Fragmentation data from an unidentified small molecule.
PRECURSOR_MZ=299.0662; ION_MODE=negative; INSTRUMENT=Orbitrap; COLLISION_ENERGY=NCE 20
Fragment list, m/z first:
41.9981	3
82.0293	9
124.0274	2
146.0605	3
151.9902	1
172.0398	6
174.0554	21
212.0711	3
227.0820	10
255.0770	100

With [M-H]- as the ion type, we get M = 299.0662 + 1.0073 = 300.0735.
Note: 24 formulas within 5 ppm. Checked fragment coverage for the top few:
C13H14F2N2O2S -3.1 ppm, 99%
C15H12N2O5 -3.8 ppm, 99%
C7H14ClFN6O4 -4.8 ppm, 99%
Rather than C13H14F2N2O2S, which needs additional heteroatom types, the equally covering C15H12N2O5 is selected (-3.8 ppm, RDBE 11).
Which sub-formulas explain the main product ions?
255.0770 C14H11N2O3-, loss of carbon dioxide (CO2)
227.0820 C13H11N2O2-, loss of C2O3
174.0554 C10H8NO2-, loss of C5H3NO3
172.0398 C10H6NO2-, loss of C5H5NO3
82.0293 C4H4NO-, loss of C11H7NO4
Conclusion: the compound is c1(C)ocnc1C(=O)NCc1c(C(=O)O)oc2ccccc12, formula C15H12N2O5.
